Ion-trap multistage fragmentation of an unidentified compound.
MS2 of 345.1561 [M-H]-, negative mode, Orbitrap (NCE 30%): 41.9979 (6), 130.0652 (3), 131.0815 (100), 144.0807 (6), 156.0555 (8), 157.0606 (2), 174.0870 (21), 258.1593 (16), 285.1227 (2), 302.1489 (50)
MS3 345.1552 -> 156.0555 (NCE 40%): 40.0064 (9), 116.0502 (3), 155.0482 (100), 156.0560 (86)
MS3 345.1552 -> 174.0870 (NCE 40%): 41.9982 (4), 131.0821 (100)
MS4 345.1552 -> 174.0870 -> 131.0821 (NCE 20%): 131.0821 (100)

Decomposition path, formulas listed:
C17H21N4O4- -(C11H9NO)-> C6H12N3O3- -(CHNO)-> C5H11N2O2-
Formula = C17H22N4O4
Class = Carboxylic acids and derivatives / Amino acids, peptides, and analogues
Smiles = C(CNC(N)=O)CC(NC(=O)Cn1ccc2c(C)cccc21)C(=O)O
